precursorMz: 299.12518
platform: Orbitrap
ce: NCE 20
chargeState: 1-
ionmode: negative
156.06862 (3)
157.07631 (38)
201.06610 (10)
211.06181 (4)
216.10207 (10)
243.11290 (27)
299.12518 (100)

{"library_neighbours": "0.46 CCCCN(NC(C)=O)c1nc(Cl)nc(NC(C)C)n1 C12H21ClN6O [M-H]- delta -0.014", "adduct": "[M-H]-", "candidate_formulas": "C7H21FN8S2 (+3.3 ppm), C14H16N6O2 (-3.4 ppm), C22H17F (+3.4 ppm), C15H25O2PS (+3.9 ppm), C8H21ClN6O4 (+3.9 ppm); 20 CHNOPSFCl formulas within 5 ppm", "formula": "C14H16N6O2", "groups": "ester; pyridine", "smiles": "CC1=C(C(=O)OC(C)C)C(c2cccnc2)n2nnnc2N1"}
